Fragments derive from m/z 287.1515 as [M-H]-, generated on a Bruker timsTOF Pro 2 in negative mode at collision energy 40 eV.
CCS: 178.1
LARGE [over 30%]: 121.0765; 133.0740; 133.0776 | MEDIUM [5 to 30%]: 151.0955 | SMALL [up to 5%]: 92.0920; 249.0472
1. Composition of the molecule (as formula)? C15H20N4O2
2. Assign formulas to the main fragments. 133.0776 C8H9N2-; 121.0765 C7H9N2-
3. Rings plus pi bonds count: 8
4. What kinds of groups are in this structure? amide; pyrazole
5. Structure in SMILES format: c1ccc(CNC(=O)C2CCCOC2c2ccn[nH]2)n1C
